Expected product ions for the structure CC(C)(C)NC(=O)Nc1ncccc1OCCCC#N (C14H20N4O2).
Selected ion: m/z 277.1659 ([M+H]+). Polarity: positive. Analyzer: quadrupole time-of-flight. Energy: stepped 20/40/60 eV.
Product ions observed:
m/e	Height	ion
94.0289	340	C5H4NO+
110.0477	219	C5H6N2O+
111.0554	443	C5H7N2O+
137.0350	643	C6H5N2O2+
178.0981	439	C9H12N3O+
204.0776	484	C10H10N3O2+
221.1041	999	C10H13N4O2+
277.1666	369	C14H21N4O2+
CCS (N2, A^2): 165.8
